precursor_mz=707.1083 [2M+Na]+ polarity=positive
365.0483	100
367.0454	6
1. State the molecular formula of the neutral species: C16H11FN4O2S
2. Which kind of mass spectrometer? Bruker timsTOF Pro 2
3. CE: 20 eV
4. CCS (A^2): 257.4
